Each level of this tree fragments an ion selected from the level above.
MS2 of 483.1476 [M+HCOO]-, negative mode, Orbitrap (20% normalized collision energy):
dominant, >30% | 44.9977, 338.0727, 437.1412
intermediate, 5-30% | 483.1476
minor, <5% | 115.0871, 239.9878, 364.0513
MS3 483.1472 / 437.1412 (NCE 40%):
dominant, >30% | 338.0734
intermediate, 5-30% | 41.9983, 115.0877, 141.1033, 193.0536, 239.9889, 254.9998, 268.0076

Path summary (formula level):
C21H28ClN4O5S-, minus CH2O2 gives C20H26ClN4O3S-
1. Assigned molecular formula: C20H27ClN4O3S
2. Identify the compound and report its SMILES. CC1=C(c2ccc(Cl)cc2)S(=O)(=O)N=C1N1CCC(NC(=O)NC(C)(C)C)CC1
3. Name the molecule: 1-{1-[5-(4-CHLOROPHENYL)-4-METHYL-1,1-DIOXIDO-3-ISOTHIAZOLYL]-4-PIPERIDINYL}-3-(2-METHYL-2-PROPANYL)UREA
